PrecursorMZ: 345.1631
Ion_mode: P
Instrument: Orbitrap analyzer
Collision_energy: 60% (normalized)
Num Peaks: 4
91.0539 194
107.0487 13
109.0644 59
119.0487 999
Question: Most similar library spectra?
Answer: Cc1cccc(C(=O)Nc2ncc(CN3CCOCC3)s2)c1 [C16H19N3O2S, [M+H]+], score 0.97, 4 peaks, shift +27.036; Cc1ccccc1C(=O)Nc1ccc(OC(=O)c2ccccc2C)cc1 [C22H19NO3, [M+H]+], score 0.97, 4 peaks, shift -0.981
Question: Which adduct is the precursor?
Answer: [M+H]+
Question: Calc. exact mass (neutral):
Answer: 344.1558
Question: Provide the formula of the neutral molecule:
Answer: C19H24N2O2S
Question: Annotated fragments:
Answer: 119.0487 C8H7O+; 109.0644 C7H9O+; 91.0539 C7H7+
Question: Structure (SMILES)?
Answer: Cc1ccccc1C(=O)NC(C)C(c1cccs1)N1CCOCC1
